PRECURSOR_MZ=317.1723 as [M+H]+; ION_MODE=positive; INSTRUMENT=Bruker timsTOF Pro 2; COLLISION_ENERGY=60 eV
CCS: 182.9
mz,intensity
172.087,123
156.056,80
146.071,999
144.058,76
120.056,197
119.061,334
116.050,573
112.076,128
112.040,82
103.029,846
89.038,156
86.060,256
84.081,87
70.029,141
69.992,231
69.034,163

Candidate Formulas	C15H20N6O2 (+0.8 ppm), C15H28N2OS2 (+2.3 ppm), C13H25N4O3P (-4.4 ppm); 31 CHNOPSFCl formulas within 10 ppm
Formula	C15H20N6O2
Precursor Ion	C15H21N6O2+
Fragments	146.071 C8H8N3+, 116.050 C8H6N+, 103.029 C6H3N2+
Smiles	N#Cc1ccnc(N2CCN(CCCC(=O)NC(N)=O)CC2)c1
